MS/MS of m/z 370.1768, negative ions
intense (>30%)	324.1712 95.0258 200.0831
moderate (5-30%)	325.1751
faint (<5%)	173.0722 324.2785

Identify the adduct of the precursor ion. [M+HCOO]-. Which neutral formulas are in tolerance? C19H23N3O2 (-1.3 ppm), C13H28ClN3O4 (+5.4 ppm), C18H28ClNO2 (-6.9 ppm), C11H24FN5O5 (+7.5 ppm); 27 CHNOPSFCl formulas within 10 ppm. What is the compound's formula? C19H23N3O2. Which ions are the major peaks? 324.1712 C19H22N3O2-; 200.0831 C11H10N3O-; 95.0258 C4H3N2O-. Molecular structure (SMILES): c1cc(Cn2cccnc2=O)cc(NC(=O)C2C(C)(C)C2(C)C)c1. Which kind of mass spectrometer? Bruker timsTOF Pro 2. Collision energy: 20/40/60 eV combined. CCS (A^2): 195.0.
